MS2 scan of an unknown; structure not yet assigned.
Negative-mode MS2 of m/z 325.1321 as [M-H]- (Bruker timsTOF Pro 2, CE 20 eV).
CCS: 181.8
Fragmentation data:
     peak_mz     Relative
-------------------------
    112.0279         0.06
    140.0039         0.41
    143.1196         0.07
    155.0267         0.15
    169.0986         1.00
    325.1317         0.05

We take [M-H]-, so the intact neutral weighs 325.1321 + 1.0073 = 326.1394 Da.
10 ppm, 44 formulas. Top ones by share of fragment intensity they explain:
C15H23N2O4P -0.5 ppm, 100%
C14H19FN4O4 +1.1 ppm, 100%
C16H23ClN2O3 -1.1 ppm, 100%
C12H19ClN8O +7.2 ppm, 100%
Tie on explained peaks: C16H23ClN2O3 vs C15H23N2O4P. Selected C16H23ClN2O3 at -1.1 ppm, RDBE 6.
How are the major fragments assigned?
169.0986 C8H13N2O2-, loss of C8H9ClO
155.0267 C8H8ClO-, loss of C8H14N2O2
143.1196 C7H15N2O-, loss of C9H7ClO2
140.0039 C7H5ClO-, loss of C9H17N2O2
112.0279 C4H4N2O2-, loss of C12H18ClO
So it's CNC(=O)C(CC(C)C)NC(=O)Cc1ccc(OC)cc1Cl, which fits C16H23ClN2O3.
Other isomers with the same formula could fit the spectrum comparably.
